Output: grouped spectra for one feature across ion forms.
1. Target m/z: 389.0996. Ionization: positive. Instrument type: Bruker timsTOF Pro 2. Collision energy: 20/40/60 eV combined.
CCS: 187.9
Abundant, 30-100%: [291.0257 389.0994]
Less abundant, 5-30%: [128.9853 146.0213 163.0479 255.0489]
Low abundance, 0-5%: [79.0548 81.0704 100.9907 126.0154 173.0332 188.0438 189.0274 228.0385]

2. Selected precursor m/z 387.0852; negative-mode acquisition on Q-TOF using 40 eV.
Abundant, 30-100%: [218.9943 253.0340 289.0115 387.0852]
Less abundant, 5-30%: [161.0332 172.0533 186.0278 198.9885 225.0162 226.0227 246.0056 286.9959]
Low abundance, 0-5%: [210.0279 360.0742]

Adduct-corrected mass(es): 388.0923 from 389.0996 as [M+H]+, 388.0925 from 387.0852 as [M-H]-.
1. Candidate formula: C16H16ClF3N4O2
2. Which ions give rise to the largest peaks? from the [M-H]- precursor, 289.0115 C10H5ClF3N4O-; 286.9959 C10H3ClF3N4O-; 253.0340 C10H4F3N4O-; 246.0056 C9H4ClF3N3-; 210.0279 C9H3F3N3-
3. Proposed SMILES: FC(F)(F)c1ccc(-n2ncc(NC3CCC(O)CC3)c(Cl)c2=O)nc1
